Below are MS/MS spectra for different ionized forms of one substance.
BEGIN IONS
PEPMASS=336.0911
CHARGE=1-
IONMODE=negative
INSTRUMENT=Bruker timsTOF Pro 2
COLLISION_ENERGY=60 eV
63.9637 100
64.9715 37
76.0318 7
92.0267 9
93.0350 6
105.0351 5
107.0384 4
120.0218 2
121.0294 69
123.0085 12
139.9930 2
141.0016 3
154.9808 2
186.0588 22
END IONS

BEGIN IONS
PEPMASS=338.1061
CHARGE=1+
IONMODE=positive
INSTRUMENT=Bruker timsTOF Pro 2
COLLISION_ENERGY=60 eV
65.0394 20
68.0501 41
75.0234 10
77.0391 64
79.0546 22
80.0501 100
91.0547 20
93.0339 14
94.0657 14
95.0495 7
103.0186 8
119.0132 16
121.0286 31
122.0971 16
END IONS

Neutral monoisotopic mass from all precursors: 337.0984 from 336.0911 as [M-H]-; 337.0988 from 338.1061 as [M+H]+.
1. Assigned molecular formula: C16H19NO5S
2. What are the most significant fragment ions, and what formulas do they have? from the [M-H]- precursor, 186.0588 C8H12NO2S-; 121.0294 C7H5O2-; 92.0267 C6H4O-; 64.9715 HO2S-; 63.9637 O2S-
3. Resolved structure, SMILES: COc1ccc(C(=O)O)cc1S(=O)(=O)N1CC2CC=CCC2C1
